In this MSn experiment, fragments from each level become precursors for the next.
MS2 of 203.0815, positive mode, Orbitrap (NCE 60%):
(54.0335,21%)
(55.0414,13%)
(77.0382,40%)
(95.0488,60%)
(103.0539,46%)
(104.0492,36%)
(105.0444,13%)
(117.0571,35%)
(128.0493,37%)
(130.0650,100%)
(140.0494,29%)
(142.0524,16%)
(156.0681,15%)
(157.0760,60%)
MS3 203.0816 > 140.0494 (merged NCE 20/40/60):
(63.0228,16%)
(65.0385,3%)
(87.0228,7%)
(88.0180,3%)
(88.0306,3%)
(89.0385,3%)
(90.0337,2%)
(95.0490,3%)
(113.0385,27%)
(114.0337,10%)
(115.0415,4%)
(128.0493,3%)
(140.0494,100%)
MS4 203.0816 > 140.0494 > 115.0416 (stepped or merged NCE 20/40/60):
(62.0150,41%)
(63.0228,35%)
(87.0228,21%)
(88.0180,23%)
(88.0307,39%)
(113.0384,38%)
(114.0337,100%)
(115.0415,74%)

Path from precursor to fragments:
C11H11N2O2+ -(CH5NO2)-> C10H6N+ -(C2H)-> C8H5N+
PRECURSOR_TYPE:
[M+H]+
Suggest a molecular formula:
C11H10N2O2
Structure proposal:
O=C(O)Cc1cnn(-c2ccccc2)c1
